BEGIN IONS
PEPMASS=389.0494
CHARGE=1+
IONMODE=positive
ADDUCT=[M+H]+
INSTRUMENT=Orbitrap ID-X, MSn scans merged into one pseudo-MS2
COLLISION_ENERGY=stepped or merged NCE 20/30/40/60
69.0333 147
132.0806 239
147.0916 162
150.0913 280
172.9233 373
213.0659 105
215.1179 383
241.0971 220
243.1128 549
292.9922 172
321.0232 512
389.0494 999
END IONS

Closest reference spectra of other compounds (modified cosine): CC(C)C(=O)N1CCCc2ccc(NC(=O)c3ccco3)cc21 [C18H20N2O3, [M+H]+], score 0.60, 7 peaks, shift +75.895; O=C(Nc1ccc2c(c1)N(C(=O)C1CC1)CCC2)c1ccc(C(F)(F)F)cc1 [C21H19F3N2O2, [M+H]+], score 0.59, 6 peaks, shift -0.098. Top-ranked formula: C18H17BrN2O3. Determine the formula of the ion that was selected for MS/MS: C18H18BrN2O3+. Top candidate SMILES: O=C(Nc1ccc2c(c1)N(C(=O)C1CC1)CCC2)c1ccc(Br)o1.
